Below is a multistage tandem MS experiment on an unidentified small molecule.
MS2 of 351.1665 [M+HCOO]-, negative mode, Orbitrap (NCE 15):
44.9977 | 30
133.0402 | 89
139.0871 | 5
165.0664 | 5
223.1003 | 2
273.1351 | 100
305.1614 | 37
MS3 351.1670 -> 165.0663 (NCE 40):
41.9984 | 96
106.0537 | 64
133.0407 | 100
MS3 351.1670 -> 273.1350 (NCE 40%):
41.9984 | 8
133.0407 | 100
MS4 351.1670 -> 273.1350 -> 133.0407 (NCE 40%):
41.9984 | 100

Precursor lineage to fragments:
C16H23N4O5- -(C8H14N2O3)-> C8H9N2O2-
C16H23N4O5- -(C2H6O3)-> C14H17N4O2- -(C7H12N2O)-> C7H5N2O-
What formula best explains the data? C15H22N4O3. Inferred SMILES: N(C)C1(CNC(=O)Nc2cccc(NC(=O)OC)c2)CCC1.
